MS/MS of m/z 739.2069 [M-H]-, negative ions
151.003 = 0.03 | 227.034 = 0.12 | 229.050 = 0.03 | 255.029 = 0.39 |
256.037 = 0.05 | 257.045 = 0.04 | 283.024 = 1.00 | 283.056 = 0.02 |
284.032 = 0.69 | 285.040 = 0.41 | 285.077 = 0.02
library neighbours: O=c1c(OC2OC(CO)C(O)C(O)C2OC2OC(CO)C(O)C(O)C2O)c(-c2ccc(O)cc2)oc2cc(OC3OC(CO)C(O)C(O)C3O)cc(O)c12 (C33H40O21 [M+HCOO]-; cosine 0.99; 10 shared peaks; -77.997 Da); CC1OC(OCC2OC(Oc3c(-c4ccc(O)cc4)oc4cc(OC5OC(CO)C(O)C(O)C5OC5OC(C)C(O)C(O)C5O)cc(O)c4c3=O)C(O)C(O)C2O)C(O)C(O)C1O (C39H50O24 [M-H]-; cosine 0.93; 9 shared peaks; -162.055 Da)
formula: C33H40O19
class: Phenylpropanoids and polyketides / Flavonoids
np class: Shikimates and Phenylpropanoids / Flavonoids / Flavonols
smiles: CC1OC(OCC2OC(Oc3c(-c4ccc(O)cc4)oc4cc(OC5OC(C)C(O)C(O)C5O)cc(O)c4c3=O)C(O)C(O)C2O)C(O)C(O)C1O
name: Robinin
instrument: Orbitrap ID-X
collision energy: NCE 60
